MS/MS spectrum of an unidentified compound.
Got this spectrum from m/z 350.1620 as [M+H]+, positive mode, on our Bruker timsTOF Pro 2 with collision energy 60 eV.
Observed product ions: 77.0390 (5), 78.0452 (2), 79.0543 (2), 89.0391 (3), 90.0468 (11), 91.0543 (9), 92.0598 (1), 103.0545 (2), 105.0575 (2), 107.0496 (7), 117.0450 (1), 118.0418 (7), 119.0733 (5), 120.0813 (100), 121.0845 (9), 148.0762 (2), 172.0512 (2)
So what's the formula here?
C19H19N5O2
Best-matching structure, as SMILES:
CNC(=O)c1ccc(CN(C)C(=O)c2cnn(-c3ccccc3)n2)cc1
